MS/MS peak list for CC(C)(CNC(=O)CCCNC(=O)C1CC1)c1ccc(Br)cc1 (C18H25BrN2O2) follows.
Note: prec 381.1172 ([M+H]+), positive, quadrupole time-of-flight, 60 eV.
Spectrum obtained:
69.034 51
85.076 32
86.060 100
117.070 18
132.093 10
168.965 98
Ion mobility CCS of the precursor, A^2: 184.1
